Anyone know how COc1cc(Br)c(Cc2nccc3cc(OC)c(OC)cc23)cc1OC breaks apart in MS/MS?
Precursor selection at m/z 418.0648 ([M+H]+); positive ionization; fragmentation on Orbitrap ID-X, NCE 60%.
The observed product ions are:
171.0681 88 C11H9NO+
187.0630 14 C11H9NO2+
202.0865 80 C12H12NO2+
263.0941 14
264.1022 17
278.0816 14
280.0973 20
292.0973 20 C18H14NO3+
293.1052 16 C18H15NO3+
294.1128 39 C18H16NO3+
307.1209 21 C19H17NO3+
308.0923 26
322.1080 100 C19H16NO4+
324.1235 20 C19H18NO4+
338.1390 13 C20H20NO4+
402.0341 18 C19H17BrNO4+
